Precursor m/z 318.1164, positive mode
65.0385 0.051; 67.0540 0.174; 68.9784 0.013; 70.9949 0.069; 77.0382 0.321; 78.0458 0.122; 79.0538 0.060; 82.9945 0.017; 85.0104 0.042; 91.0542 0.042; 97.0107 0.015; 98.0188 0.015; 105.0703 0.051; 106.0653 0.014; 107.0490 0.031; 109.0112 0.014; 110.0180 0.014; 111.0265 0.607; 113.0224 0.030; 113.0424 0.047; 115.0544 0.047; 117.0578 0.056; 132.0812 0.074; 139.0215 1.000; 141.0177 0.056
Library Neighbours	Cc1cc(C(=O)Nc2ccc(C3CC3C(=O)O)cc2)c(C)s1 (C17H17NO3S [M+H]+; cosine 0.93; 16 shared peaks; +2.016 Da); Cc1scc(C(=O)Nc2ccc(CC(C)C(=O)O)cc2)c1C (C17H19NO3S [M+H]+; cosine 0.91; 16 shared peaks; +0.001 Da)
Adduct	[M+H]+
Neutral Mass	317.1086
Formula	C17H19NO3S
Fragments	139.0215 C7H7OS+; 132.0812 C9H10N+; 111.0265 C6H7S+; 78.0458 C6H6+; 77.0382 C6H5+
Smiles	C(=O)(Nc1ccc(CC(C)C(=O)O)cc1)c1cc(C)sc1C
Instrument	Bruker timsTOF Pro 2
Collision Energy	60 eV
Ccs	181.1
